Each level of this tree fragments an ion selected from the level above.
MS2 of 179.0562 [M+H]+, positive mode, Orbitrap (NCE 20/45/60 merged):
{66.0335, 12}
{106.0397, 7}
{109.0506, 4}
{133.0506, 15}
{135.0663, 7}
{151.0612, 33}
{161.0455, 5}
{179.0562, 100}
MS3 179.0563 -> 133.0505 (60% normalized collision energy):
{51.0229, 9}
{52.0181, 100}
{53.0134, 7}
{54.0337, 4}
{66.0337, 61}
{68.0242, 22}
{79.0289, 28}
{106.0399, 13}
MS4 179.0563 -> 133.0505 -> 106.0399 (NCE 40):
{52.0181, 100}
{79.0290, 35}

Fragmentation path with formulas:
C7H7N4O2+ -(CH2O2)-> C6H5N4+ -(CHN)-> C5H4N3+
Which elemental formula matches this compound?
C7H6N4O2
Top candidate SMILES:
Cc1nc2ncnn2cc1C(=O)O
